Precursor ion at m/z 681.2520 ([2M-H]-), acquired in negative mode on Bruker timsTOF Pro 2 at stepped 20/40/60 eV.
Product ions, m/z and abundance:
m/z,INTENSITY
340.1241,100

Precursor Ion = C34H37N10O2S2-
Formula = C17H19N5OS
Smiles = Cc1ccc(C)c(C(C)NC(=O)c2sc(-c3nnc[nH]3)nc2C)c1
